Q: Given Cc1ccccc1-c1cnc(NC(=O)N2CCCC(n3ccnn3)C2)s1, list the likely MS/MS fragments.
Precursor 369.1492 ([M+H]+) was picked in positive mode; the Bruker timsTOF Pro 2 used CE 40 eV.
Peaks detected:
217.043 : 1.00, 84.081 : 0.67, 153.114 : 0.10, 149.042 : 0.05, 134.019 : 0.03
115.054 : 0.02
CCS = 188.5
